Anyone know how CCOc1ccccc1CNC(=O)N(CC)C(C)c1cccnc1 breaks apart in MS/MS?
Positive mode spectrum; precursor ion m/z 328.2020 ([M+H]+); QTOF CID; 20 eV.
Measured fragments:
strong (>30%): 135.0809 [C9H11O+] 328.2027 [C19H26N3O2+]
medium (5-30%): 106.0655 [C7H8N+] 108.0815 [C7H10N+]
weak (<5%): 151.1238 [C9H15N2+] 257.1657
Ion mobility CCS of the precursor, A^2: 173.3
